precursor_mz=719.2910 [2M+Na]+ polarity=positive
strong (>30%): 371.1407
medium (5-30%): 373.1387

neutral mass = 348.1508
formula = C18H24N2O3S
instrument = Bruker timsTOF Pro 2
collision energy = 20 eV
ccs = 264.3
